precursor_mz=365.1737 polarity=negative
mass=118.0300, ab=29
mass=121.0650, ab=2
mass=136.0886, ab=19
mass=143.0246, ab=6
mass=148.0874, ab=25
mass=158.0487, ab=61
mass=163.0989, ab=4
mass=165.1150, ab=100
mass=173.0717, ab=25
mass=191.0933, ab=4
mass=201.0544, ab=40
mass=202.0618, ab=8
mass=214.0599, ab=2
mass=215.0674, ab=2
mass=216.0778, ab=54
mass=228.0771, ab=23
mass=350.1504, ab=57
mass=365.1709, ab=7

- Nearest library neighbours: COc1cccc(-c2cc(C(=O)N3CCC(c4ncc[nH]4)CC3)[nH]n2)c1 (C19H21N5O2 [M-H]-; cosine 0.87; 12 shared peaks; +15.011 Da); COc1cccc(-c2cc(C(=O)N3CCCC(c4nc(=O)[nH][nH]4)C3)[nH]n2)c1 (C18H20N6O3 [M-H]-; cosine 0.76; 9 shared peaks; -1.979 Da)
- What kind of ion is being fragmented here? [M-H]-
- Formulas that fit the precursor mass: C19H22N6O2 (+1.5 ppm), C18H26F4O3 (-2.3 ppm), C13H24F2N6O4 (-4.7 ppm), C20H31O2PS (+7.5 ppm), C24H22N4 (-9.5 ppm); 62 CHNOPSFCl formulas within 10 ppm
- Candidate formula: C19H22N6O2
- Give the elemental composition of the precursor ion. C19H21N6O2-
- Which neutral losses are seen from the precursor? CH3 (a methyl radical) to 350.1504
- Suggested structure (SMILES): COc1ccc(-c2cc(C(=O)N3CCCC(c4n[nH]c(C)n4)C3)[nH]n2)cc1
- Instrument: Bruker timsTOF Pro 2
- CE: 40 eV
- CCS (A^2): 197.2
